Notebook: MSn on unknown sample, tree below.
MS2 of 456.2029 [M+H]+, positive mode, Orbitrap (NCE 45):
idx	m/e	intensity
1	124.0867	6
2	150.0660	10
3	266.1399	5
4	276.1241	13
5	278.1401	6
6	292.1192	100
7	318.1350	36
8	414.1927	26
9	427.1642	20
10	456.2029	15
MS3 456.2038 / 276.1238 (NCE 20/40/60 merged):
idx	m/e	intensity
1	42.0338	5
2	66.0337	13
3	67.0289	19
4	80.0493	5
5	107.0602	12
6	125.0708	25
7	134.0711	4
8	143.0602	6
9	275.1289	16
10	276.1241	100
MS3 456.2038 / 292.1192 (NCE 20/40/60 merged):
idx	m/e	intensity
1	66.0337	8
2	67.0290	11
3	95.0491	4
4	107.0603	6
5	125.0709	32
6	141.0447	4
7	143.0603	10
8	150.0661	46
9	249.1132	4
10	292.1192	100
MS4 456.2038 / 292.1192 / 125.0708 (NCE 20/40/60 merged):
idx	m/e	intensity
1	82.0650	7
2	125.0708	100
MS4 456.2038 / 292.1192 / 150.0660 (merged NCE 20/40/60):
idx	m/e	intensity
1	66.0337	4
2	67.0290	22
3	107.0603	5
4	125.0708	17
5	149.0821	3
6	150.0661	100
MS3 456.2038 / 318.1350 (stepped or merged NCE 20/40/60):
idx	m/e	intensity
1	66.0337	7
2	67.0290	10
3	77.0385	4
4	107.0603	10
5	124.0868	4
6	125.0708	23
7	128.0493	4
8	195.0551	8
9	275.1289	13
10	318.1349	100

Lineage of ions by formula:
C26H26N5O3+, minus C10H12O3 gives C16H14N5+
C26H26N5O3+, minus C10H12O2 gives C16H14N5O+
C26H26N5O3+, minus C8H10O2 gives C18H16N5O+
Question: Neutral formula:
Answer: C26H25N5O3
Question: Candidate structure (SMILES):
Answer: CCOc1cc(C2CC(=O)Nc3c2c(-c2ccccc2)nn3-c2nc(C)cc(C)n2)ccc1O
